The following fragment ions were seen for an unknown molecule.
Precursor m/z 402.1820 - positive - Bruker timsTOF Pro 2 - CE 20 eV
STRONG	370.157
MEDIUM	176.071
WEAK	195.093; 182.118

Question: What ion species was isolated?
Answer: [M+H]+
Question: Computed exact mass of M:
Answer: 401.1751
Question: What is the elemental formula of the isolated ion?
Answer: C21H25FN3O4+
Question: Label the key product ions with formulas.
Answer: 370.157 C20H21FN3O3+
Question: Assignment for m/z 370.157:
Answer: C20H21FN3O3+
Question: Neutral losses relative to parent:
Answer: CH4O (methanol) to 370.157
Question: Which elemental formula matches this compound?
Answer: C21H24FN3O4
Question: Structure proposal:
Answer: CCCc1c(C(=O)Nc2ccc(F)c(N3CCCC3=O)c2)[nH]c(C)c1C(=O)OC
